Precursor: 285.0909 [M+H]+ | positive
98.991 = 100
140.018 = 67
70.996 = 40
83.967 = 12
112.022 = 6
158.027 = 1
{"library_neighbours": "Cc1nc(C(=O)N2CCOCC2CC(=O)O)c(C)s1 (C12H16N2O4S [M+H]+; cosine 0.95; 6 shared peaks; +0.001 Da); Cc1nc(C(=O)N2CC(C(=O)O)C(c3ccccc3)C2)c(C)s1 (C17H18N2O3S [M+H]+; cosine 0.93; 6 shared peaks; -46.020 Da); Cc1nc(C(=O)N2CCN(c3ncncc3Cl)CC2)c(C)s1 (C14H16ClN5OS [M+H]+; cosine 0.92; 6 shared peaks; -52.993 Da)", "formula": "C12H16N2O4S", "precursor_ion": "C12H17N2O4S+", "name": "2-[4-(2,5-dimethyl-1,3-thiazole-4-carbonyl)morpholin-2-yl]acetic acid", "smiles": "Cc1nc(C(=O)N2CCOC(CC(=O)O)C2)c(C)s1", "instrument": "Bruker timsTOF Pro 2", "collision_energy": "60 eV", "ccs": "158.9"}
